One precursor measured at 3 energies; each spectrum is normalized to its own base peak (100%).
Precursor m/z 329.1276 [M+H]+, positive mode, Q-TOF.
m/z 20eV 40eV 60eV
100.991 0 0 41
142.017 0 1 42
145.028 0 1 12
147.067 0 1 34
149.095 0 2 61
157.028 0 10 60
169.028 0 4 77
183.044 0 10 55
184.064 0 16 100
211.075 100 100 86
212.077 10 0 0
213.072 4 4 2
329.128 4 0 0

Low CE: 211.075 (C9H12ClN4+) most intense. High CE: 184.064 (C8H11ClN3+) most intense.
Formula	C16H17ClN6
Smiles	Nc1ncnc(N2CCCC2Cn2cnc3ccccc32)c1Cl
Name	6-{2-[(1H-1,3-benzodiazol-1-yl)methyl]pyrrolidin-1-yl}-5-chloropyrimidin-4-amine
